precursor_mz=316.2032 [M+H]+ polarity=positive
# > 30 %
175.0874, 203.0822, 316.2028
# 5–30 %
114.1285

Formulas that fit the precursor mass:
C17H30ClNO2 (-1.9 ppm), C10H27ClFN7O (+3.0 ppm), C18H25N3O2 (+4.0 ppm), C15H29ClF3N (+5.9 ppm), C23H25N (-8.8 ppm); 19 CHNOPSFCl formulas within 10 ppm
Which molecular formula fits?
C18H25N3O2
Which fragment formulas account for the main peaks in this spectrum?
203.0822 C11H11N2O2+, 175.0874 C10H11N2O+, 114.1285 C7H16N+
Give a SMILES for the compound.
CCn1c(=O)n(CC(=O)N2CCCC2C(C)C)c2ccccc21
Which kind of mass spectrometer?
Bruker timsTOF Pro 2
Collision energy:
20 eV
